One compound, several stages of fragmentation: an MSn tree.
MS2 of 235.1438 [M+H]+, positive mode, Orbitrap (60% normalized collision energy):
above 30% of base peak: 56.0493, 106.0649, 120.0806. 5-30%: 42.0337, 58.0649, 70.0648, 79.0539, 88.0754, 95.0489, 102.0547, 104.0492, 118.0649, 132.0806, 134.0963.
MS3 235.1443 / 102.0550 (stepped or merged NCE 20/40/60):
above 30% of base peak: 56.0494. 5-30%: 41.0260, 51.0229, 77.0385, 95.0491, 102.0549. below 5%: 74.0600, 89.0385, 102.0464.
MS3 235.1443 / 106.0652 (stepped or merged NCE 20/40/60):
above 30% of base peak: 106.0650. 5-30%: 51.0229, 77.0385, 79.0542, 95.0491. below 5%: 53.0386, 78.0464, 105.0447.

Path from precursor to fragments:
C13H19N2O2+, minus C9H11N gives C4H8NO2+
C13H19N2O2+, minus C6H11NO2 gives C7H8N+
Formula: C13H18N2O2
Smiles: O=C(O)CN1CCCN(c2ccccc2)CC1
